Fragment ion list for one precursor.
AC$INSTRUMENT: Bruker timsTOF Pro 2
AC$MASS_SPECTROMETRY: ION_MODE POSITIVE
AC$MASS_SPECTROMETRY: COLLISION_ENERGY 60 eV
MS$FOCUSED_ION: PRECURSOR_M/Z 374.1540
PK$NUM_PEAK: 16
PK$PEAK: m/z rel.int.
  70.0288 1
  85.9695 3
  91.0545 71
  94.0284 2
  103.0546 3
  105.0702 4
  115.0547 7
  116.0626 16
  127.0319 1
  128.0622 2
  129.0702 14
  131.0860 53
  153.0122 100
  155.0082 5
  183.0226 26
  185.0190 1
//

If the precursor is [M+H]+, then M = 374.1540 - 1.0073 = 373.1467 Da.
The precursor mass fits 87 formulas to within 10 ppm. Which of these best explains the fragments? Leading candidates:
C16H24FN3O4S -1.2 ppm, 99%
C19H23N3O3S +1.9 ppm, 97%
C13H24N7O2PS +4.7 ppm, 99%
Result: C19H23N3O3S (+1.9 ppm, RDBE 10). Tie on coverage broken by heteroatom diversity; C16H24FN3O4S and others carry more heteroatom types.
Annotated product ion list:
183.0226 C7H7N2O2S+, loss of C12H17NO
153.0122 C6H5N2OS+, loss of C13H19NO2
131.0860 C10H11+, loss of C9H13N3O3S
129.0702 C10H9+, loss of C9H15N3O3S
116.0626 C9H8+, loss of C10H16N3O3S
115.0547 C9H7+, loss of C10H17N3O3S
105.0702 C8H9+, loss of C11H15N3O3S
91.0545 C7H7+, loss of C12H17N3O3S; benzyl/tropylium
Interpreted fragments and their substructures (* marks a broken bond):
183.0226 *C(=O)Nc1nc2c(s1)COCC2
153.0122 *Nc1nc2c(s1)COCC2
131.0860 *CC(*)CCc1ccccc1
129.0702 *CC(*)CCc1ccccc1
Here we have 2-(2-phenylethyl)-N-{4H,6H,7H-pyrano[4,3-d][1,3]thiazol-2-yl}morpholine-4-carboxamide, C19H23N3O3S, whose SMILES is O=C(Nc1nc2c(s1)COCC2)N1CCOC(CCc2ccccc2)C1.
A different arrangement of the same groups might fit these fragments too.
